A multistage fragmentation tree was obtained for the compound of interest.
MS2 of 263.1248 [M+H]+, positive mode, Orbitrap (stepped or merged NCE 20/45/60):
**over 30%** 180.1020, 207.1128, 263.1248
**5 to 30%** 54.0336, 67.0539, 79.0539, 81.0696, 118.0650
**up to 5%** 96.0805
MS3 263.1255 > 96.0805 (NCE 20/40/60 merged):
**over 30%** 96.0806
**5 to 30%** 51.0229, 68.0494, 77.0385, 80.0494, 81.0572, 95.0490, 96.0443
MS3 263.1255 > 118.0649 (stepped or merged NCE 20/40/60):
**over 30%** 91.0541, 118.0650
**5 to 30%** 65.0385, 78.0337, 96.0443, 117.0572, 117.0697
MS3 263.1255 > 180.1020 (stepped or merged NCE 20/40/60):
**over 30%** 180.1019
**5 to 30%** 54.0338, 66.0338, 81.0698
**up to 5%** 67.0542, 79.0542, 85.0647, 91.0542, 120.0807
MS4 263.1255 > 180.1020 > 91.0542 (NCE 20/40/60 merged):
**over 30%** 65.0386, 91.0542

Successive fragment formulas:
C11H15N6O2+ -(C5H5N5O2)-> C6H10N+
{"formula": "C11H14N6O2", "smiles": "C1(CC(=O)O)CCCN(c2ccc3nnnn3n2)C1"}
